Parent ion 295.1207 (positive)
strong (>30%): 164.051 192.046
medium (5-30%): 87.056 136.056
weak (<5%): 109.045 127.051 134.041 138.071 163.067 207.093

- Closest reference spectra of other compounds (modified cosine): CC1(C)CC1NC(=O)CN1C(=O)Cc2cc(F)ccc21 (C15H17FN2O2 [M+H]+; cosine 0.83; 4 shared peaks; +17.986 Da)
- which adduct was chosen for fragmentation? [M+H]+
- What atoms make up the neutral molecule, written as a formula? C13H15FN4O3
- The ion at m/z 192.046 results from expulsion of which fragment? C3H9N3O
- Equivalents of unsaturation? 8
- Canonical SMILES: N(CC(=O)N1CCNC1=O)c1cc(C(N)=O)cc(F)c1C
- Instrument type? Bruker timsTOF Pro 2
- CE: 40 eV
- Collision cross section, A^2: 235.7
